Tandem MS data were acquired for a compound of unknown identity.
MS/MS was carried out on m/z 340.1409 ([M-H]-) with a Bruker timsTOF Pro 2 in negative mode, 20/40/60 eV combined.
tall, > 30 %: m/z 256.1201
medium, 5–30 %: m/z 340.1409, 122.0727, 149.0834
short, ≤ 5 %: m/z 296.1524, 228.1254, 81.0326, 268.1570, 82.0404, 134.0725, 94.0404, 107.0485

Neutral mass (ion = [M-H]-): 340.1409 + 1.0073 = 341.1482 Da.
The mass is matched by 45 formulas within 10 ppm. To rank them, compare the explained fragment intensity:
C17H19N5O3 -1.8 ppm, 100%
C15H24N3O4P -6.6 ppm, 100%
C16H24ClN3O3 -7.2 ppm, 100%
C13H23F3N3O2P +0.5 ppm, 98%
C11H20N9O2P +1.2 ppm, 98%
Tie-break: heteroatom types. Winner C17H19N5O3 (-1.8 ppm, RDBE 11); runner-up C15H24N3O4P needs more element kinds.
Interpreting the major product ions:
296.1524 C16H18N5O-, loss of carbon dioxide (CO2)
256.1201 C13H14N5O-, loss of C4H4O2
228.1254 C12H14N5-, loss of C5H4O3
149.0834 C7H9N4-, loss of C10H9NO3
122.0727 C6H8N3-, loss of C11H10N2O3
Substructure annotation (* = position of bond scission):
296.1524 *c1ccc(C(=O)N2CCCC(c3nncn3C3CC3)C2)nc1
256.1201 *c1ccc(C(=O)N2CCCC(c3nncn3*)C2)nc1
149.0834 *N1CCCC(c2nncn2*)C1
122.0727 *C(*)c1nncn1C1CC1
Annotation: O=C(O)c1ccc(C(=O)N2CCCC(c3nncn3C3CC3)C2)nc1, C17H19N5O3
